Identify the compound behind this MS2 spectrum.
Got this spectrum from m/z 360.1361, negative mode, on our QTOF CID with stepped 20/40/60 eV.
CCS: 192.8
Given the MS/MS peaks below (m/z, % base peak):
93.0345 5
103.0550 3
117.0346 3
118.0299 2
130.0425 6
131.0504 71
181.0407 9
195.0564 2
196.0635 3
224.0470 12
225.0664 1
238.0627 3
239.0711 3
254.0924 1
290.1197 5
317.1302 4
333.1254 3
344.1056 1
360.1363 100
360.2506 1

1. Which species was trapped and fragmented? [M-H]-
2. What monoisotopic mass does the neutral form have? 361.1426
3. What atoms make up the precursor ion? C21H18N3O3-
4. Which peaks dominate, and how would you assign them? 224.0470 C12H6N3O2-; 181.0407 C11H5N2O-; 131.0504 C9H7O-; 130.0425 C7H4N3-; 93.0345 C6H5O-
5. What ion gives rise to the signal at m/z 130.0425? C7H4N3-
6. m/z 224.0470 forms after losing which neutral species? C9H12O
7. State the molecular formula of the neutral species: C21H19N3O3
8. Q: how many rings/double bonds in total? 14
9. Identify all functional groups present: amide, methoxy, benzene ring, pyrazole
10. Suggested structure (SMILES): COc1ccc(Cn2nccc2NC(=O)C2=Cc3ccccc3OC2)cc1
